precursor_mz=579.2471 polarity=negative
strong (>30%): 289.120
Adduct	[2M-H]-
Formula	C15H18N2O4
Instrument	Bruker timsTOF Pro 2
Collision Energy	20 eV
Ccs	237.6
